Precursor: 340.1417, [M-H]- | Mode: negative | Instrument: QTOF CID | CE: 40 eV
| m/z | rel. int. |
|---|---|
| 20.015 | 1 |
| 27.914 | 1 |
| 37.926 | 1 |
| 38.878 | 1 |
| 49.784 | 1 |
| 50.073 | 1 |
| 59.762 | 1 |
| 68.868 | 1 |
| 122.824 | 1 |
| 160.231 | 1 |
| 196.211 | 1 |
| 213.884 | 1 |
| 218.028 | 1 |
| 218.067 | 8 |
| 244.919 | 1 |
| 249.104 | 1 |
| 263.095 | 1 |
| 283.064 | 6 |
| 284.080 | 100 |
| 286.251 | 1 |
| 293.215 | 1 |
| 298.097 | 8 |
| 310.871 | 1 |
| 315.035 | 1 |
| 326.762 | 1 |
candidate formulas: C9H21ClFN9O2 (-0.3 ppm), C17H19N5O3 (+0.5 ppm), C14H25F2NO4S (+5.1 ppm), C15H16FN9 (-6.7 ppm); 43 CHNOPSFCl formulas within 10 ppm
formula: C17H19N5O3
groups: methoxy; benzene ring; imidazole; pyrimidine
smiles: [nH]1c(=O)c2c(nc(NCc3ccc(OC)cc3)n2CC=C)n(C)c1=O
